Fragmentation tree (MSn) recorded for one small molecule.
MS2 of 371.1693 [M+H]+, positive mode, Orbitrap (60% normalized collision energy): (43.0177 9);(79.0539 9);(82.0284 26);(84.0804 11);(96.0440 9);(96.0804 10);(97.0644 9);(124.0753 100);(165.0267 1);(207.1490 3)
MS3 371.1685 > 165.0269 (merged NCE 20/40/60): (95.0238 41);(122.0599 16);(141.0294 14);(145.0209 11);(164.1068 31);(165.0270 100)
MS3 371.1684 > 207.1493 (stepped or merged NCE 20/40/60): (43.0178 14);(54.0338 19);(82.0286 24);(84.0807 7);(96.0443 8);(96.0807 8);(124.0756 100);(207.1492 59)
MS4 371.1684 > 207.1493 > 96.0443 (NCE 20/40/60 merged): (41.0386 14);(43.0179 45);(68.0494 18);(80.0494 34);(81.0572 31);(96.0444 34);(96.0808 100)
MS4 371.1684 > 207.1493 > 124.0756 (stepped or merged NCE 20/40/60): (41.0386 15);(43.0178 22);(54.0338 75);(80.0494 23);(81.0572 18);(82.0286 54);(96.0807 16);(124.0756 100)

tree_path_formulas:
C17H22F3N4O2+ -(C12H18N2O)-> C5H4F3N2O+
C17H22F3N4O2+ -(C5H3F3N2O)-> C12H19N2O+ -(C7H13N)-> C5H6NO+
C17H22F3N4O2+ -(C5H3F3N2O)-> C12H19N2O+ -(C5H9N)-> C7H10NO+
State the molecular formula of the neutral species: C17H21F3N4O2
SMILES: C(c1ncoc1C(C)C)N1CCC(Oc2nccc(C(F)(F)F)n2)CC1
